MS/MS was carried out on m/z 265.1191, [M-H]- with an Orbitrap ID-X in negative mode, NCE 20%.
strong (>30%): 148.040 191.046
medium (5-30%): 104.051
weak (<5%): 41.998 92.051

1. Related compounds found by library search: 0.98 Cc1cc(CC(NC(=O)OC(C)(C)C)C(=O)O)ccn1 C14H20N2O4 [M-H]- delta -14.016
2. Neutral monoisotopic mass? 266.1267
3. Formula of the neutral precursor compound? C13H18N2O4
4. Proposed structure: CC(C)(C)OC(=O)NC(Cc1ccncc1)C(=O)O
